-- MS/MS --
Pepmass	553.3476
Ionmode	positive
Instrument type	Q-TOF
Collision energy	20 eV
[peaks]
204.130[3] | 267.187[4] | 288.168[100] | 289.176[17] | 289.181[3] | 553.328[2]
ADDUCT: [2M+Na]+
FORMULA: C14H23N3O2
FRAGMENTS: 288.168 C14H23N3NaO2+
